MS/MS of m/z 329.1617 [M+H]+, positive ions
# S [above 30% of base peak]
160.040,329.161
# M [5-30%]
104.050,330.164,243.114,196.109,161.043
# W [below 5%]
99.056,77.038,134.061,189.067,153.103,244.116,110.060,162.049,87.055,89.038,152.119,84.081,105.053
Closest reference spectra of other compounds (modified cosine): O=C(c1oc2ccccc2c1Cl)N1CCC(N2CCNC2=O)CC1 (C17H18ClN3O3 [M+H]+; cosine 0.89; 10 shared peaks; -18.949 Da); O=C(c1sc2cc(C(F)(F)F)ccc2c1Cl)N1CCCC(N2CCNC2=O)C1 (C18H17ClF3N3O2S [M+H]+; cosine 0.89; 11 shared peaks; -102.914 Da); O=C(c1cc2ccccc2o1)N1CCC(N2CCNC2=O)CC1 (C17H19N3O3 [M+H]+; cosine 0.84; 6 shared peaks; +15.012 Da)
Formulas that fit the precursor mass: C14H27ClF2N2S (-2.2 ppm), C15H25N2O4P (-2.3 ppm), C17H20N4O3 (+2.7 ppm), C12H29ClN4S2 (+6.7 ppm); 43 CHNOPSFCl formulas within 10 ppm
Which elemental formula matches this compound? C17H20N4O3
Identify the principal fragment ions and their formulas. 243.114 C14H15N2O2+, 160.040 C9H6NO2+, 104.050 C7H6N+
Anyone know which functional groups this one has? amide; urea; pyridine; piperidine; furan
Propose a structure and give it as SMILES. C1(N2CCNC2=O)CCCN(C(=O)c2cc3nc(C)ccc3o2)C1
Which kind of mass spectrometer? Bruker timsTOF Pro 2
Which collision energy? 20/40/60 eV combined
CCS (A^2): 176.9
